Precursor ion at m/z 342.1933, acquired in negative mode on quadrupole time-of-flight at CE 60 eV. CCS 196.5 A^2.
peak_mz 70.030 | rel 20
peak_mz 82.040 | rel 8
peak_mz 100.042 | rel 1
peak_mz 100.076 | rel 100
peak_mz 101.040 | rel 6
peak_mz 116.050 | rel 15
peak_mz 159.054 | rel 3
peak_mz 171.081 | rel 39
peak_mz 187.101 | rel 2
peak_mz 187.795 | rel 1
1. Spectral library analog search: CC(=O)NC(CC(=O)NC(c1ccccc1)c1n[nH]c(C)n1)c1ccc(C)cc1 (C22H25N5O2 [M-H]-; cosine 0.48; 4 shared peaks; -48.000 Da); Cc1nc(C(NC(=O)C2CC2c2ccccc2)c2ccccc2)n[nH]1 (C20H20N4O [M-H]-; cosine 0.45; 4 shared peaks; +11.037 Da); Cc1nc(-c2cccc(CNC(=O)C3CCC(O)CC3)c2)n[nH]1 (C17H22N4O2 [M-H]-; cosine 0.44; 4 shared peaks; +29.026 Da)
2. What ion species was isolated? [M-H]-
3. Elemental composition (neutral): C18H25N5O2
4. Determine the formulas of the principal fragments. 116.050 C8H6N-; 100.076 C5H10NO-; 70.030 C3H4NO-
5. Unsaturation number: 9
6. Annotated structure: Cc1nc(C(NC(=O)CCNC(=O)C(C)(C)C)c2ccccc2)n[nH]1
